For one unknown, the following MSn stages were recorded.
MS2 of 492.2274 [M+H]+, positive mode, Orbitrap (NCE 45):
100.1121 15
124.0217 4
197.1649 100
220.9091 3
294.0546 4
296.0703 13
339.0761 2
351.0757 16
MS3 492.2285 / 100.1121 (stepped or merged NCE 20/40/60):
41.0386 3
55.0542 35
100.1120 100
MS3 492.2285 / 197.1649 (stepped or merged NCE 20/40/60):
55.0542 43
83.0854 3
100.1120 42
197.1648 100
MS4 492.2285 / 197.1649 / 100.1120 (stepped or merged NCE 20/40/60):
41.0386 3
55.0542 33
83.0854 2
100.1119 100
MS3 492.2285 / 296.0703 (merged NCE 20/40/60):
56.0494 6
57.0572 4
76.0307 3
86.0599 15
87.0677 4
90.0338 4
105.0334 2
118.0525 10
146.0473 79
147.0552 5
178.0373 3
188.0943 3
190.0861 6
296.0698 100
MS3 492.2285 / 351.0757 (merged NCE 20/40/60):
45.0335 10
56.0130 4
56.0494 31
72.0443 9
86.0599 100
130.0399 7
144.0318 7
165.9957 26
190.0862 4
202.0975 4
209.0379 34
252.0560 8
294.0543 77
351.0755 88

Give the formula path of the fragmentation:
C23H34N5O5S+, minus C17H20N4O5S gives C6H14N+
C23H34N5O5S+, minus C12H13N3O4S gives C11H21N2O+, minus C5H7NO gives C6H14N+
C23H34N5O5S+, minus C9H19N gives C14H15N4O5S+
1. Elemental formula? C23H33N5O5S
2. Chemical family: Benzene and substituted derivatives / Benzenesulfonamides
3. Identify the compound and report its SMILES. N1(S(=O)(=O)c2ccc(-c3nnc(C(=O)NCCC(C)N4CCCCCC4)o3)cc2)CCOCC1
4. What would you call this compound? N-[3-(AZEPAN-1-YL)BUTYL]-5-[4-(MORPHOLINE-4-SULFONYL)PHENYL]-1,3,4-OXADIAZOLE-2-CARBOXAMIDE
